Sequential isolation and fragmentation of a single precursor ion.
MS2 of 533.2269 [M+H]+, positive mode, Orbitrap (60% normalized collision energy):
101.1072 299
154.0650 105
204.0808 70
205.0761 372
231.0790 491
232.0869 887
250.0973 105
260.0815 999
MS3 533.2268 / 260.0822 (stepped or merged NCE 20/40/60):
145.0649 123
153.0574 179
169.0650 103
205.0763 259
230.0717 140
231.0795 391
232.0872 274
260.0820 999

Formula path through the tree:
C29H28F3N6O+, minus C13H18F3N3 gives C16H10N3O+
1. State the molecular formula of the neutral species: C29H27F3N6O
2. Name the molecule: Ponatinib
3. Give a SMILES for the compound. Cc1ccc(C(=O)Nc2ccc(CN3CCN(C)CC3)c(C(F)(F)F)c2)cc1C#Cc1cnc2cccnn12
